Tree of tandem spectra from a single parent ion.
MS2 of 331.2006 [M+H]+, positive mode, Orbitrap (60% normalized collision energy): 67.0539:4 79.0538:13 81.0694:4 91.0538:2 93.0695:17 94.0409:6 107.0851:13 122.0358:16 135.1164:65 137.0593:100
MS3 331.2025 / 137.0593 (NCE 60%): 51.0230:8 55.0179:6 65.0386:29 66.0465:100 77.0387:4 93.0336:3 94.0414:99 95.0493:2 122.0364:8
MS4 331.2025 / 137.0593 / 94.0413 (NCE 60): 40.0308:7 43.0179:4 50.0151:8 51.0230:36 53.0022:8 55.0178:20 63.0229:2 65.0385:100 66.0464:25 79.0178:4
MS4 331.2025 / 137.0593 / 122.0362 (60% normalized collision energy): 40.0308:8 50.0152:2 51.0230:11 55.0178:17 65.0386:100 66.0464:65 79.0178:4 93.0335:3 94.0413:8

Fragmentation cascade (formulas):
C19H27N2O3+, minus C11H18N2O gives C8H9O2+, minus C2H3O gives C6H6O+
C19H27N2O3+, minus C11H18N2O gives C8H9O2+, minus CH3 gives C7H6O2+
Formula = C19H26N2O3
Smiles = c1(OC)ccc(CNC(=O)NC23CC4CC(CC(C4)C2)C3)cc1O
